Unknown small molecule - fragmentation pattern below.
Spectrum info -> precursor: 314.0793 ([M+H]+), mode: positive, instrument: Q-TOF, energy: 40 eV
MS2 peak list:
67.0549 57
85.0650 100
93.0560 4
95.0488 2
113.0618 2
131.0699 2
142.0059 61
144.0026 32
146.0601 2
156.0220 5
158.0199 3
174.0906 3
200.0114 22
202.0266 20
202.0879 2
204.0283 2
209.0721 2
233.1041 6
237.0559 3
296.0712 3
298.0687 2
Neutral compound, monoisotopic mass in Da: 313.0717
Precursor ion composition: C14H17ClNO5+
Fragment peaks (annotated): 202.0266 C8H9ClNO3+, 200.0114 C8H7ClNO3+, 142.0059 C6H5ClNO+, 85.0650 C5H9O+, 67.0549 C5H7+
m/z 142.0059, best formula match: C6H5ClNO+
m/z 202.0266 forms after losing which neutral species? C6H8O2
Which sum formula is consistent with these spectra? C14H16ClNO5
What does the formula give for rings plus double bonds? 7
Please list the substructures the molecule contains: carboxylic acid; amide; benzene ring; aryl chloride
Structure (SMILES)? O=C(O)COc1ccc(NC(=O)C2CCOCC2)cc1Cl
So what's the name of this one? 2-[2-chloro-4-(oxane-4-amido)phenoxy]acetic acid
